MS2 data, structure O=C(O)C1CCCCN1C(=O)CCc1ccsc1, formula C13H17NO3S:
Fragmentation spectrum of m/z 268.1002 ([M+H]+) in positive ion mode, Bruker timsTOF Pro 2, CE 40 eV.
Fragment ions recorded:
strong (>30%): 84.081 97.011 111.027 130.087
weak (<5%): 77.040
